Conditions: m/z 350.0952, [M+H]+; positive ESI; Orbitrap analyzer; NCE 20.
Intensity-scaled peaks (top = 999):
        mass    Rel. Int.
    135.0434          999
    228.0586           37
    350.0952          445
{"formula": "C19H15N3O2S", "groups": "thioether, benzene ring, pyridine", "smiles": "Cc1cc2nnc(SCc3ccc4c(c3)OCO4)n2c2ccccc12"}
